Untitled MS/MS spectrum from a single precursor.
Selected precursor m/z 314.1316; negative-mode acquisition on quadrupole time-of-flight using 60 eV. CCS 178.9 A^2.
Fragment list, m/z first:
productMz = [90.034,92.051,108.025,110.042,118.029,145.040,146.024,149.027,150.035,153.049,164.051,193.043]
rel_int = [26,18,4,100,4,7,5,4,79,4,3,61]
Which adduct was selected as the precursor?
[M-H]-
Calculate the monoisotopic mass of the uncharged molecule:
315.1383
Annotated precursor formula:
C17H17FN3O2-
Which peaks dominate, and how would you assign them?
193.043 C9H6FN2O2-; 146.024 C8H4NO2-; 145.040 C8H5N2O-; 118.029 C7H4NO-; 110.042 C6H5FN-; 108.025 C6H3FN-; 92.051 C6H6N-; 90.034 C6H4N-
What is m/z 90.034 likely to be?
C6H4N-
What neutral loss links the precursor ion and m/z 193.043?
C8H11N
Elemental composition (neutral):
C17H18FN3O2
Total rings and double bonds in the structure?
10
Substructures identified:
amide, aniline nitrogen, benzene ring, aryl fluoride
Translate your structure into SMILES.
CCN(CC(=O)Nc1ccc(F)c(C(N)=O)c1)c1ccccc1
